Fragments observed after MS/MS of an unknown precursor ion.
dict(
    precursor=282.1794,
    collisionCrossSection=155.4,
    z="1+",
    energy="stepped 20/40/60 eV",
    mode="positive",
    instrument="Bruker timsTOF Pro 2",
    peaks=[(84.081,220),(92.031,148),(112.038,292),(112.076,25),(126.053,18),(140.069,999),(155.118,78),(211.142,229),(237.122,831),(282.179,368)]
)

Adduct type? [M+H]+
Give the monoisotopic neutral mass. 281.1715
Which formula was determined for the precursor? C12H23F3N3O+
State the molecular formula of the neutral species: C12H22F3N3O
Ring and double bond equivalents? 2
What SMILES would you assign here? CCNC(=O)N1CCC(CN(CC)CC(F)(F)F)C1
